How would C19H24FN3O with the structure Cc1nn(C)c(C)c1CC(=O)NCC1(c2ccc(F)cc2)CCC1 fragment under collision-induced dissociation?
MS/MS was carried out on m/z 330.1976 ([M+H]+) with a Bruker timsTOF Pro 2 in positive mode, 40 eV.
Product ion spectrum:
109.0451 [20] (C7H6F+); 123.0921 [100] (C7H11N2+); 135.0610 [3] (C9H8F+); 151.0871 [10] (C8H11N2O+); 302.1666 [33] (C17H21FN3O+); 330.1968 [6] (C19H25FN3O+)
Collision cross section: 177.7
